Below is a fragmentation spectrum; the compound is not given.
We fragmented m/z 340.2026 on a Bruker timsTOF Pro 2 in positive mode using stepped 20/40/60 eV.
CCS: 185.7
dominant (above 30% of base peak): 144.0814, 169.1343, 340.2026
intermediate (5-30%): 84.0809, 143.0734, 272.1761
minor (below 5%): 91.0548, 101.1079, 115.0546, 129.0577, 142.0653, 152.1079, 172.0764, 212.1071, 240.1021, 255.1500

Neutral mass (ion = [M+H]+): 340.2026 - 1.0073 = 339.1953 Da.
Searched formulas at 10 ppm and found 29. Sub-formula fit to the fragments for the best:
C17H26FN3O3 -1.5 ppm, 89%
C11H27FN7O2P +1.6 ppm, 93%
C20H25N3O2 +1.9 ppm, 100%
C13H22FN9O +6.5 ppm, 100%
C17H29N3O2S -8.0 ppm, 91%
Parsimony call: C20H25N3O2 (+1.9 ppm, RDBE 10) beats C13H22FN9O, which covers the fragments equally but needs more heteroatom kinds.
Observed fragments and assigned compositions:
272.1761 C16H22N3O+, loss of C4H4O
172.0764 C11H10NO+, loss of C9H16N2O
169.1343 C9H17N2O+, loss of C11H9NO
144.0814 C10H10N+, loss of C10H16N2O2
143.0734 C10H9N+, loss of C10H17N2O2
142.0653 C10H8N+, loss of C10H18N2O2
115.0546 C9H7+, loss of C11H19N3O2
84.0809 C5H10N+, loss of C15H16N2O2; tetrahydropyridinium (piperidine type)
Proposed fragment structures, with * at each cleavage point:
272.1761 *NC1CCN(C(=O)Cc2c[nH]c3c(C)cccc23)CC1
172.0764 *C(=O)Cc1c[nH]c2c(C)cccc12
169.1343 *N1CCC(NC(=O)C2CC2)CC1
144.0814 *Cc1c[nH]c2c(C)cccc12
Spectrum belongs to N-{1-[2-(7-methyl-1H-indol-3-yl)acetyl]piperidin-4-yl}cyclopropanecarboxamide (C20H25N3O2); structure given as Cc1cccc2c(CC(=O)N3CCC(NC(=O)C4CC4)CC3)c[nH]c12.
